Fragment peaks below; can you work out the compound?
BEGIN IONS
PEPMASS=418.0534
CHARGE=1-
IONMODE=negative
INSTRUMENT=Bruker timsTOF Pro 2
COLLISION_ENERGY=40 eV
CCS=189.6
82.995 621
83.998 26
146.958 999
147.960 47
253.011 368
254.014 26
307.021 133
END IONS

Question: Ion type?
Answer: [M-H]-
Question: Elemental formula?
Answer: C18H17N3O5S2
Question: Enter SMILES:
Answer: O=C(CCNC(=O)c1ccoc1)Nc1ccccc1NS(=O)(=O)c1cccs1
